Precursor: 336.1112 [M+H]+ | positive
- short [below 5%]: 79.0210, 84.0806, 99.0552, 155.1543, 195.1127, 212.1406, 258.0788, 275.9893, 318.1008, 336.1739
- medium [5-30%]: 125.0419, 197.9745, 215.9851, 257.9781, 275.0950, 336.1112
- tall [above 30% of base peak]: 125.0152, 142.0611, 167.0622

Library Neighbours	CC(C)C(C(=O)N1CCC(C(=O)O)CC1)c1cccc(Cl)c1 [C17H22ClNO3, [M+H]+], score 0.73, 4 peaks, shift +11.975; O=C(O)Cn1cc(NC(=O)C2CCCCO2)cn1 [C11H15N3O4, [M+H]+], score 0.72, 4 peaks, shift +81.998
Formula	C16H18ClN3O3
Precursor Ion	C16H19ClN3O3+
Smiles	CCCC(C(=O)NCc1cc(=O)[nH]c(=O)[nH]1)c1ccc(Cl)cc1
Instrument	Orbitrap ID-X
Collision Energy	NCE 20
